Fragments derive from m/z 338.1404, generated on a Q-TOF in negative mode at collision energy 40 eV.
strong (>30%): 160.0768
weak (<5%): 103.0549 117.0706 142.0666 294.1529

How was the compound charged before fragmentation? [M-H]-. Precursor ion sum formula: C20H20NO4-. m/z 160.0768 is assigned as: C10H10NO-. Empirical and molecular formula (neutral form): C20H21NO4. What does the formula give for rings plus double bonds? 11. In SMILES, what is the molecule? COc1cccc(C(CC(=O)O)NC(=O)c2cccc3c2CCC3)c1.
